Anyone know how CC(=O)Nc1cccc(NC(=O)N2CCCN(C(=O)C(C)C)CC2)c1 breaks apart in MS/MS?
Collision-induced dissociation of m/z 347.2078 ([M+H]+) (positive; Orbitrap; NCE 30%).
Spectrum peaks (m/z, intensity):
intense:
127.0861 171.1489 101.1068 347.2059
